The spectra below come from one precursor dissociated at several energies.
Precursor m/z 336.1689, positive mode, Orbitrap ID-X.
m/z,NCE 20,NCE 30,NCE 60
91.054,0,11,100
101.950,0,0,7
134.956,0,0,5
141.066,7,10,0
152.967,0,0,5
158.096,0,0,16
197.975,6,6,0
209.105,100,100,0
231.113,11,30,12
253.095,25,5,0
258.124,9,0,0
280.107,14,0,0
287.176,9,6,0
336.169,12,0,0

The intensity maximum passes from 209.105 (C12H14N2Na+) at low energy to 91.054 (C7H7+) at high energy.
1. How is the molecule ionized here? [M+Na]+
2. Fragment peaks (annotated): 280.107 C14H15N3NaO2+; 253.095 C13H14N2NaO2+; 231.113 C13H15N2O2+; 209.105 C12H14N2Na+; 158.096 C11H12N+; 91.054 C7H7+
3. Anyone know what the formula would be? C18H23N3O2
4. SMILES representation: CC(C)(C)OC(=O)N1CC2CC1C(C#N)N2Cc1ccccc1
